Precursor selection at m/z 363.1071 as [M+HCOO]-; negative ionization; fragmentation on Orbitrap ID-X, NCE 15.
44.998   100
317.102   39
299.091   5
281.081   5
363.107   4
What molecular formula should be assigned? C17H18O6. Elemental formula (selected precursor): C18H19O8-. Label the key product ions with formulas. 317.102 C17H17O6-; 299.091 C17H15O5-; 281.081 C17H13O4-. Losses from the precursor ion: CH2O2 (formic acid from the adduct) to 317.102. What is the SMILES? C1(O)C(O)c2oc(CCc3ccccc3)cc(=O)c2C(O)C1O. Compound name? Agarotetrol.
